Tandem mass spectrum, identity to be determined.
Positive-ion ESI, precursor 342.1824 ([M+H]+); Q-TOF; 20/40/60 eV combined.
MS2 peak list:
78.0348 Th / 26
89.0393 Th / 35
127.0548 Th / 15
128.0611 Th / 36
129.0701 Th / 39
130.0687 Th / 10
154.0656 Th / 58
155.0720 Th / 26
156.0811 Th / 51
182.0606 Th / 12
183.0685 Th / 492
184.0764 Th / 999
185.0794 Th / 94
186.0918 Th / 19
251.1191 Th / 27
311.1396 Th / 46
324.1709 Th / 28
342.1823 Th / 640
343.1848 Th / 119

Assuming [M+H]+, what neutral mass results? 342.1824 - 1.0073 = 341.1751 Da.
41 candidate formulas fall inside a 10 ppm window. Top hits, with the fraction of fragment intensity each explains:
C19H23N3O3 +3.5 ppm, 90%
C11H27N5O5S +5.4 ppm, 78%
C24H23NO -8.3 ppm, 81%
Unlike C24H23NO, C19H23N3O3 can explain m/z 251.1191, namely as C16H15N2O+.
C19H23N3O3 explains the most fragment signal, so it is taken as the formula (+3.5 ppm, 10 rings plus double bonds).
Top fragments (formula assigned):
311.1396 C18H19N2O3+, loss of methylamine (CH5N)
184.0764 C12H10NO+, loss of C7H14N2O2
183.0685 C12H9NO+, loss of C7H15N2O2
156.0811 C11H10N+, loss of C8H14N2O3
154.0656 C11H8N+, loss of C8H16N2O3
Fragmentation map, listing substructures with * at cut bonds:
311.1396 *C(=O)CC1CN(Cc2cccc(Oc3ccccn3)c2)CC1O
184.0764 *Cc1cccc(Oc2ccccn2)c1
183.0685 *Cc1cccc(Oc2ccccn2)c1
This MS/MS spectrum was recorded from CNC(=O)CC1CN(Cc2cccc(Oc3ccccn3)c2)CC1O, which has the formula C19H23N3O3.
